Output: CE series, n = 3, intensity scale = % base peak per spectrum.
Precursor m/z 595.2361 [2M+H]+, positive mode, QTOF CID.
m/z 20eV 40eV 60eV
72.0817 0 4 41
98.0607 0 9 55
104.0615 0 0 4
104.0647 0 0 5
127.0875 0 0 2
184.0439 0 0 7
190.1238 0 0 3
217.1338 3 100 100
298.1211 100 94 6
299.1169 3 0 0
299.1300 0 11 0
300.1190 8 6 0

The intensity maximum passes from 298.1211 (C13H20N3O3S+) at low energy to 217.1338 (C13H17N2O+) at high energy.
Write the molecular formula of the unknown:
C13H19N3O3S
Deduced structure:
NS(=O)(=O)Cc1ccc(CNC(=O)N2CCCC2)cc1
Which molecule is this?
N-{[4-(sulfamoylmethyl)phenyl]methyl}pyrrolidine-1-carboxamide
